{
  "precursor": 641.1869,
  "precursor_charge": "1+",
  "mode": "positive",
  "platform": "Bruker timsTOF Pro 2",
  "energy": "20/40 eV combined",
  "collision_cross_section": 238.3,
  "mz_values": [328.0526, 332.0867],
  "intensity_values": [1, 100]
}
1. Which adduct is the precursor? [2M+Na]+
2. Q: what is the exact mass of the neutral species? 309.0977
3. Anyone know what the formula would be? C16H14F3NO2
